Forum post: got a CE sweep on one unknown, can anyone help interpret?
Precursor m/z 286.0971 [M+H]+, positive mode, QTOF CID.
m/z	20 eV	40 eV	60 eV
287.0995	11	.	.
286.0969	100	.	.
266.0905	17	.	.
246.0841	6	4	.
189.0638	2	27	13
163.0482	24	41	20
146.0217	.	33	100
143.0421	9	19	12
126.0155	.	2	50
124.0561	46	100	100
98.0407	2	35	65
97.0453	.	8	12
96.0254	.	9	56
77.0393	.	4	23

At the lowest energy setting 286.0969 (C13H12F4N3+) is the base peak; at the highest, 146.0217 (C6H3F3N+) is.
Q: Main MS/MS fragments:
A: 266.0905 C13H11F3N3+; 189.0638 C8H8F3N2+; 163.0482 C6H6F3N2+; 146.0217 C6H3F3N+; 143.0421 C6H5F2N2+; 126.0155 C6H2F2N+; 124.0561 C7H7FN+; 98.0407 C5H5FN+
Q: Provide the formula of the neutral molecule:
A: C13H11F4N3
Q: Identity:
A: N-[1-(5-fluoropyridin-3-yl)ethyl]-5-(trifluoromethyl)pyridin-2-amine
Q: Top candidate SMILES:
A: CC(Nc1ccc(C(F)(F)F)cn1)c1cncc(F)c1
